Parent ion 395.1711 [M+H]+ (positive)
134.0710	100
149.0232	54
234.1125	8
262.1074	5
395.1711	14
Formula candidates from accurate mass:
C13H23F5N4O4 (-0.3 ppm), C21H22N4O4 (-0.7 ppm), C13H24ClFN8O3 (-1.4 ppm); 60 CHNOPSFCl formulas within 5 ppm
Molecular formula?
C21H22N4O4
Assign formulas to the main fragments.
234.1125 C13H16NO3+, 149.0232 C8H5O3+, 134.0710 C7H8N3+
In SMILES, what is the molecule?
c1(C(=O)NC(C(=O)Nc2nc3ccccc3[nH]2)C(C)CC)ccc2c(c1)OCO2
Proposed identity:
N-(1H-1,3-BENZODIAZOL-2-YL)-2-[(2H-1,3-BENZODIOXOL-5-YL)FORMAMIDO]-3-METHYLPENTANAMIDE
Which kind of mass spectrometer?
Orbitrap ID-X
Energy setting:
stepped or merged NCE 15/20/30/60
